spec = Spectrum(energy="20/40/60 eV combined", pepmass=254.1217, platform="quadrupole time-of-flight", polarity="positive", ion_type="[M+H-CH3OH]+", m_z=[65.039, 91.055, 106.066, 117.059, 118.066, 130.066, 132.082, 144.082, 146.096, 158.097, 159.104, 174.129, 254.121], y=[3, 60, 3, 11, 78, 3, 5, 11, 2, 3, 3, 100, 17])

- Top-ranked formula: C14H23NO3S
- Report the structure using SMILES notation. CCC(C)(CNc1ccccc1CS(C)(=O)=O)OC
